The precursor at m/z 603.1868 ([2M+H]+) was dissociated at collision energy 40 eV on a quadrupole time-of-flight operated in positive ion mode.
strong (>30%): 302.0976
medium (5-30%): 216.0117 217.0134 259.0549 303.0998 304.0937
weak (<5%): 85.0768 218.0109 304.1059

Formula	C12H16FN3O3S
Precursor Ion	C24H33F2N6O6S2+
Fragments	259.0549 C10H12FN2O3S+
Smiles	CNS(=O)(=O)c1cc(C(=O)N2CCNCC2)ccc1F
